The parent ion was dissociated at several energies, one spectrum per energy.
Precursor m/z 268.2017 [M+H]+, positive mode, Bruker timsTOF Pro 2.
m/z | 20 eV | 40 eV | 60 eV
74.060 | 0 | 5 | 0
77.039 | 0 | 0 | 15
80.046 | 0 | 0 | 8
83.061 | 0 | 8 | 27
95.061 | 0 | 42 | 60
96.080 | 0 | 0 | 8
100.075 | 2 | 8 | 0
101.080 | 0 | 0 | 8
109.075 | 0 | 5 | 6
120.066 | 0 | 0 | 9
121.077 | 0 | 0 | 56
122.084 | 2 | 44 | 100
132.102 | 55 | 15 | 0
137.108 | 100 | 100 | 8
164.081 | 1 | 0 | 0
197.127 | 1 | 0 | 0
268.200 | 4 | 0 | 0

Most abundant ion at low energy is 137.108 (C8H13N2+); at high energy it is 122.084 (C7H10N2+).
1. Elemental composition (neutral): C14H25N3O2
2. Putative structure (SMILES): n1[nH]cc(CN2CCOC(COC)C2)c1C(C)(C)C
